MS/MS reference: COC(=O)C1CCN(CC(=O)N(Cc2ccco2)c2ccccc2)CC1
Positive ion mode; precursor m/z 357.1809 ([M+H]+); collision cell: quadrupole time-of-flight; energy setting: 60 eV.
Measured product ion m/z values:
abundant	81.0335 [C5H5O+] 113.0600 [C6H9O2+] 156.1025 [C8H14NO2+]
less abundant	94.0654 [C6H8N+] 96.0808 [C6H10N+] 124.0765 [C7H10NO+]
low abundance	67.0546 [C5H7+] 71.0488 [C4H7O+] 85.0645 [C5H9O+] 95.0492 [C6H7O+] 126.0909 [C7H12NO+] 127.0760 [C7H11O2+]
CCS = 189.1
